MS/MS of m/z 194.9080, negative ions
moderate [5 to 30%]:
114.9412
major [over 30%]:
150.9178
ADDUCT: [M-H]-
FORMULA: C5H2Cl2O2S
FRAGMENTS: 150.9178 C4HCl2S-, 114.9412 C4ClS-
CLASS: Thiophenes / Thiophene carboxylic acids and derivatives
SMILES: O=C(O)c1cc(Cl)c(Cl)s1
INSTRUMENT: Orbitrap ID-X
COLLISION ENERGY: 20% (normalized)
